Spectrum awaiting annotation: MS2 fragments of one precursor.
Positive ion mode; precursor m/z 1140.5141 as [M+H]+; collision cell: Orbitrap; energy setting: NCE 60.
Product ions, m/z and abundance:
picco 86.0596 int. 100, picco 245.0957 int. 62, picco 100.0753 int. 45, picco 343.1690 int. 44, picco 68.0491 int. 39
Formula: C58H73N7O17
Smiles: CCCCCOc1ccc(-c2ccc(-c3ccc(C(=O)NC4CC(O)C(O)NC(=O)C5C(O)C(C)CN5C(=O)C(C(C)O)NC(=O)C(C(O)C(O)c5ccc(O)cc5)NC(=O)C5CC(O)CN5C(=O)C(C(C)O)NC4=O)cc3)cc2)cc1
Name: Anidulafungin
